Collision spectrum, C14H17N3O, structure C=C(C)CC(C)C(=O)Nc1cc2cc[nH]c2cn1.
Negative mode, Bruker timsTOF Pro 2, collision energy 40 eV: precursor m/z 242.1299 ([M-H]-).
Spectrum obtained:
- above 30% of base peak: 130.041 [C7H4N3-] / 131.049 / 132.057 [C7H6N3-] / 158.036 [C8H4N3O-]
- below 5%: 105.046 / 115.030 [C7H3N2-] / 116.039 [C7H4N2-] / 186.067 [C10H8N3O-]
